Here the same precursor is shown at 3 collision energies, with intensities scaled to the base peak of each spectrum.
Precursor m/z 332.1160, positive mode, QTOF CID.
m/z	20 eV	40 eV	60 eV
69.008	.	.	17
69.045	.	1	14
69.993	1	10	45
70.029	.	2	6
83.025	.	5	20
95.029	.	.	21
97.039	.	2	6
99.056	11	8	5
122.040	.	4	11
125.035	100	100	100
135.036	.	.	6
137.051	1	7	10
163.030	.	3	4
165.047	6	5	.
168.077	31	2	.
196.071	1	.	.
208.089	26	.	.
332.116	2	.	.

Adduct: [M+H]+
Fragments: 208.089 C10H11FN3O+, 168.077 C7H10N3O2+, 125.035 C5H5N2O2+, 99.056 C4H7N2O+, 95.029 C6H4F+, 69.045 C3H5N2+, 69.008 C2HN2O+
Formula: C15H14FN5O3
Smiles: Cc1cc(NC(=O)NC(C)c2nc(-c3ccc(F)cc3)no2)no1
